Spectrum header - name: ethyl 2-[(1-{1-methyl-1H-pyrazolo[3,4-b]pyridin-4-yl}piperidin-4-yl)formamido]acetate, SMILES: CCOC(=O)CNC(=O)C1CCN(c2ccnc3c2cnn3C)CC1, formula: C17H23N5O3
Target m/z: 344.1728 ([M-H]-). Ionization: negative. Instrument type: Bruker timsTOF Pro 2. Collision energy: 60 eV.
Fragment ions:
mz,intensity
79.0294,62
92.0256,31
104.0382,39
117.0334,56
118.0417,38
131.0368,179
131.0494,161
132.0446,721
132.0574,149
133.0745,34
146.0733,60
147.0677,999
161.0823,104
173.0846,60
184.0905,34
199.0979,139
213.1107,40
213.1153,47
215.1299,214
227.1310,35
CCS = 188.6
